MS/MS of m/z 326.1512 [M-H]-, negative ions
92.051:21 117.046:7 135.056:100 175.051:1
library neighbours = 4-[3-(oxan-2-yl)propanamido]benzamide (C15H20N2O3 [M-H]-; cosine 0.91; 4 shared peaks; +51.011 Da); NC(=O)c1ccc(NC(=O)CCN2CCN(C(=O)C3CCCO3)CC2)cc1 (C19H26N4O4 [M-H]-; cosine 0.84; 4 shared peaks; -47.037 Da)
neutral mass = 327.1583
formula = C18H21N3O3
fragments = 135.056 C7H7N2O-, 117.046 C7H5N2-, 92.051 C6H6N-
smiles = COc1ccc(C)cc1NCCC(=O)Nc1ccc(C(N)=O)cc1
name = 4-{3-[(2-methoxy-5-methylphenyl)amino]propanamido}benzamide
instrument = Bruker timsTOF Pro 2
collision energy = 40 eV
ccs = 186.0
